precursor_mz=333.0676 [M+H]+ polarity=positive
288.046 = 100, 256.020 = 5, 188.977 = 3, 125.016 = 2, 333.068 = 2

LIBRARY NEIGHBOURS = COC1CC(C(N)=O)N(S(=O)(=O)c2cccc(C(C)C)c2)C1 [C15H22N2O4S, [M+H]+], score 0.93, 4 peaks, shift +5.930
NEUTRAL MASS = 332.0598
FORMULA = C13H17ClN2O4S
FRAGMENTS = 288.046 C12H15ClNO3S+, 256.020 C11H11ClNO2S+, 188.977 C7H6ClO2S+
RDBE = 6
NAME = (2S,4S)-1-(5-chloro-2-methylbenzenesulfonyl)-4-methoxypyrrolidine-2-carboxamide
SMILES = COC1CC(C(N)=O)N(S(=O)(=O)c2cc(Cl)ccc2C)C1
INSTRUMENT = Bruker timsTOF Pro 2
COLLISION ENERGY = 20 eV
CCS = 169.4
